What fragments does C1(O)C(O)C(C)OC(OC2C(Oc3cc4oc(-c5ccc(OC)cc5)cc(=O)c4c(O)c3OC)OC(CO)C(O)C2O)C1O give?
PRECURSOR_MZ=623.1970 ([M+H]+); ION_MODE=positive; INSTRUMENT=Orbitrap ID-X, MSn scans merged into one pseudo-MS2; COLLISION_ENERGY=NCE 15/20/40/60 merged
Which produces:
315.0866: 100; 300.0631: 82; 168.0055: 61; 91.0542: 41; 140.0105: 23; 112.0156: 20; 147.0440: 20; 65.0386: 20; 84.0206: 15; 119.0492: 14;
66.0100: 12; 186.0161: 9; 135.0442: 8; 477.1395: 6; 68.9971: 6; 71.0127: 6
